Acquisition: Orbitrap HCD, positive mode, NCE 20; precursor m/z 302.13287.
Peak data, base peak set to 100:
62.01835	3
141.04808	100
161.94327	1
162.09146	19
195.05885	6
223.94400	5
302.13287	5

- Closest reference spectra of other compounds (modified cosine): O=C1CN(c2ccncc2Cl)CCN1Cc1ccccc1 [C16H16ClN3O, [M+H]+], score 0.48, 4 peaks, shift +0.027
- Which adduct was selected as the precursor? [M+H]+
- Formula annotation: C16H19N3OS
- Structure, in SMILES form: Cc1cccc(NC(=O)CCSc2nc(C)cc(C)n2)c1
